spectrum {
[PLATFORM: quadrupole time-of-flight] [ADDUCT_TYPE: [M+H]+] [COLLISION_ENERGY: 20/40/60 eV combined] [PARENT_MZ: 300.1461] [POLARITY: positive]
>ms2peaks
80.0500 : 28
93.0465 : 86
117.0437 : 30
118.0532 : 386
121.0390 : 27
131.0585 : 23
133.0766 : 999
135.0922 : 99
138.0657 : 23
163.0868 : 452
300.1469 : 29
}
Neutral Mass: 299.1382
Formula: C15H17N5O2
Fragments: 163.0868 C9H11N2O+; 135.0922 C8H11N2+; 133.0766 C8H9N2+; 118.0532 C7H6N2+; 93.0465 C5H5N2+
Groups: amide; pyrimidine
Smiles: Cc1cnc(C(=O)NC2(c3ncccn3)CCOCC2)cn1
